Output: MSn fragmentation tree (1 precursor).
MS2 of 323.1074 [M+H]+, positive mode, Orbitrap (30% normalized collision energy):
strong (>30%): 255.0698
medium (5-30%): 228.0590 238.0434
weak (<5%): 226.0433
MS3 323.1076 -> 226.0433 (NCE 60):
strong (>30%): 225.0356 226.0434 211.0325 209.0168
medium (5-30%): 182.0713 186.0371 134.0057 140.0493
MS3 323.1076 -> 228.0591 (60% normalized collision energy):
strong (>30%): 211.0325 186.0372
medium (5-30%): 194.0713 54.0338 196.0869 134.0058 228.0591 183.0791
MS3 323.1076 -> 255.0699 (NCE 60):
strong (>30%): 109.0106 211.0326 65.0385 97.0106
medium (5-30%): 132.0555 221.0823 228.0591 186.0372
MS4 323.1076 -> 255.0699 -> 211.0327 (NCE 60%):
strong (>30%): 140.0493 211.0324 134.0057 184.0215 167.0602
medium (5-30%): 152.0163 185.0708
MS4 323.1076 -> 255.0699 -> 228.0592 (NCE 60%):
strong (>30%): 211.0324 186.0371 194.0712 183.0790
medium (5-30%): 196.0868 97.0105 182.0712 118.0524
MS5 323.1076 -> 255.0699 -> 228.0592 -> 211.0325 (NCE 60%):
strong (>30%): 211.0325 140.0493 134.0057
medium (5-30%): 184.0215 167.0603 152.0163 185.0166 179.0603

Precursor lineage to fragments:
C16H15N6S+ -(C3H4N2)-> C13H11N4S+ -(CH4N2)-> C12H7N2S+
C16H15N6S+ -(C3H4N2)-> C13H11N4S+ -(CHN)-> C12H10N3S+ -(H3N)-> C12H7N2S+
- Determine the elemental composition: C16H14N6S
- Resolved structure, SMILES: c1cnc2ncnc(NCC(c3ccsc3)n3cccn3)c2c1
